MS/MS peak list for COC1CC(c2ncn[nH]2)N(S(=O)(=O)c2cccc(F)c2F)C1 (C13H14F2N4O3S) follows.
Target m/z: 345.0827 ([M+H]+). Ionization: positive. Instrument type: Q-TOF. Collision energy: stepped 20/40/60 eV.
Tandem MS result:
strong (>30%): 119.0488 345.0826
medium (5-30%): 73.0526 96.0562 113.0204 120.0560 135.0674 136.0748 141.0270 160.9877 176.9822 193.0136 244.0244 250.0346 276.0501 313.0566
